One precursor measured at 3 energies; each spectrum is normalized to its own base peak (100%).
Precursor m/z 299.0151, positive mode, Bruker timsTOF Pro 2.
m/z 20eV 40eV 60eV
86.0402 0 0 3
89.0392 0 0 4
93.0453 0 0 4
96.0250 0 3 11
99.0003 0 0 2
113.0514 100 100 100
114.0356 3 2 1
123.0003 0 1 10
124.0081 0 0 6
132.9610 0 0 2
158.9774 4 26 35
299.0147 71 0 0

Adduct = [M+H]+
Fragments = 113.0514 C5H6FN2+, 96.0250 C5H3FN+
Formula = C13H9Cl2FN2O
Name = 2-(2,5-dichlorophenyl)-N-(3-fluoropyridin-4-yl)acetamide
Smiles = O=C(Cc1cc(Cl)ccc1Cl)Nc1ccncc1F
